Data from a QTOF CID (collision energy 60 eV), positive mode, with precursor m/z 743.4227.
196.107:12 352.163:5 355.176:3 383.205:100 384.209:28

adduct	[2M+Na]+
formula	C19H28N4O3
fragments	383.205 C19H28N4NaO3+; 352.163 C18H23N3NaO3+; 196.107 C7H15N3NaO2+
groups	urea; benzene ring; morpholine
smiles	C1CCC1(CNC(=O)N1CCOC(CNC(=O)NC)C1)c1ccccc1
name	2-{[(methylcarbamoyl)amino]methyl}-N-[(1-phenylcyclobutyl)methyl]morpholine-4-carboxamide
